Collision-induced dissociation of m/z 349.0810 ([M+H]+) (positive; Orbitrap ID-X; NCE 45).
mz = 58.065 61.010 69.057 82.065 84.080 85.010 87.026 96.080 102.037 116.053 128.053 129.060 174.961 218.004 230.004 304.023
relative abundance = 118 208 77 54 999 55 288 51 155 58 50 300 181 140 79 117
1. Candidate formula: C14H21ClN2O2S2
2. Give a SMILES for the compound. CN(C)CC1CSCCCN1S(=O)(=O)c1cccc(Cl)c1
